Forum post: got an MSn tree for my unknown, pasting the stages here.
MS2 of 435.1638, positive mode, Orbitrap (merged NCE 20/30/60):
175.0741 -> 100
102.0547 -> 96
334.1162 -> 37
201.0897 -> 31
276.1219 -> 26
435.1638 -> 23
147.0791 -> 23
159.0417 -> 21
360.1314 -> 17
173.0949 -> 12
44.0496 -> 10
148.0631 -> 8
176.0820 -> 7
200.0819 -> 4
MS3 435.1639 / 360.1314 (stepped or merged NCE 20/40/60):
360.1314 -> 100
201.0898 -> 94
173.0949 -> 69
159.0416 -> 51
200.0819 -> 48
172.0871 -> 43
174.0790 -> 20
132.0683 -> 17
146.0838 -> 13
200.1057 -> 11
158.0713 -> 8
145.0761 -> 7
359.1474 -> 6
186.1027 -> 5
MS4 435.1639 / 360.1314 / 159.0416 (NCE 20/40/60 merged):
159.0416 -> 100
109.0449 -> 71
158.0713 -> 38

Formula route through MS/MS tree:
C21H22F3N4O3+, minus C2H5NO2 gives C19H17F3N3O+, minus C11H11N3O gives C8H6F3+
{"adduct": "[M+H]+", "formula": "C21H21F3N4O3", "smiles": "Cc1nc2ccc(NCc3cccc(C(F)(F)F)c3)cc2n(CCNC(=O)CO)c1=O"}
